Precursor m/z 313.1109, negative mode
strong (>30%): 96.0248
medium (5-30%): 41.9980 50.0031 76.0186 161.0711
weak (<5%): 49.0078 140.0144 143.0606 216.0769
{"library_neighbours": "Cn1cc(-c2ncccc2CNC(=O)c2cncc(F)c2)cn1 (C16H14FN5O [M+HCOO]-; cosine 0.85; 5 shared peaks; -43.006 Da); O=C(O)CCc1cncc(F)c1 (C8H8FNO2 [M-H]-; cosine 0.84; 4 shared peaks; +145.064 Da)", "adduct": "[M-H]-", "candidate_formulas": "C16H15FN4O2 (+0.9 ppm), C12H20F2O7 (+1.5 ppm), C15H20ClFN2O2 (-5.0 ppm); 21 CHNOPSFCl formulas within 5 ppm", "formula": "C16H15FN4O2", "diagnostic_ions": "41.9980 = cyanate", "rdbe": "11", "groups": "amide; lactam; pyridine; aryl fluoride", "smiles": "O=C(NCc1cncc(N2CCCC2=O)c1)c1cncc(F)c1", "instrument": "Orbitrap ID-X", "collision_energy": "NCE 60"}
